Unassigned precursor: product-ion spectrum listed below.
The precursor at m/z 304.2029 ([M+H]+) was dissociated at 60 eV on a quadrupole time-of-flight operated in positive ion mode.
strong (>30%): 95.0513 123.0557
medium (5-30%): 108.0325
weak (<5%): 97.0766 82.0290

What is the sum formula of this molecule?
C17H25N3O2
Canonical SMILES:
CCc1c(C(=O)N(C)Cc2ccoc2C)cnn1C(C)(C)C
